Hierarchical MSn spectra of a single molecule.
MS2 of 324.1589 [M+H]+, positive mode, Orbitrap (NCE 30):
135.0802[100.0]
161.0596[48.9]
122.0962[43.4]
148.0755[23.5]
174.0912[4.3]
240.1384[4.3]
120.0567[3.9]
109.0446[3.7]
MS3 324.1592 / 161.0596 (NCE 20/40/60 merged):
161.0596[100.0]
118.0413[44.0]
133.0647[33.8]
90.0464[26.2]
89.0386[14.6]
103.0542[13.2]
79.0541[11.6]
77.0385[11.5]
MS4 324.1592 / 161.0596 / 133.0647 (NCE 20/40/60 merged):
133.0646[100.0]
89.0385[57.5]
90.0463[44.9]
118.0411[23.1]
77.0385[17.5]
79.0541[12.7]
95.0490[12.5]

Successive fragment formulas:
C20H22NO3+, minus C10H13NO gives C10H9O2+, minus CO gives C9H9O+
Question: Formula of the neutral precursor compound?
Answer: C20H21NO3
Question: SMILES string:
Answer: COc1ccc(C2CC(=O)N(c3ccc(C)cc3C)C(=O)C2)cc1
